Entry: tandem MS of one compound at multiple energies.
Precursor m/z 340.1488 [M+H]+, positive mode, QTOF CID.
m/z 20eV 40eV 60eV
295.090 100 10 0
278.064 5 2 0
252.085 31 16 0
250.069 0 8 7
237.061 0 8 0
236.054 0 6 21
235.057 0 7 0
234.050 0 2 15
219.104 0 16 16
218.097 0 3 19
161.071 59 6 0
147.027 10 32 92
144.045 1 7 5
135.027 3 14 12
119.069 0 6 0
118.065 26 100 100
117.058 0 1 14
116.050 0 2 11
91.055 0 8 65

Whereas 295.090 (C17H15N2OS+) is the most intense fragment under gentle conditions, 118.065 (C8H8N+) prevails under harsh ones.
{"fragments": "295.090 C17H15N2OS+; 252.085 C16H14NS+; 236.054 C15H10NS+; 234.050 C16H10S+; 161.071 C9H9N2O+; 147.027 C9H7S+; 135.027 C8H7S+; 118.065 C8H8N+", "formula": "C19H21N3OS", "smiles": "c1ccc2c(CNc3cc(C(N)=O)ccc3CN(C)C)csc2c1"}
